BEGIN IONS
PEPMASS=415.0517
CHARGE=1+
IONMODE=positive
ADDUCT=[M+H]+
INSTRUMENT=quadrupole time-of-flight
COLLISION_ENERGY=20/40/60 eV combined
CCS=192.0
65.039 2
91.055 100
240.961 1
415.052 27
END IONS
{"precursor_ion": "C16H14F3N4O2S2+", "formula": "C16H13F3N4O2S2", "rdbe": "11", "groups": "sulfonamide; thioether; benzene ring; trifluoromethyl", "smiles": "O=S(=O)(Nc1cn(Cc2ccccc2)nn1)c1ccc(SC(F)(F)F)cc1"}
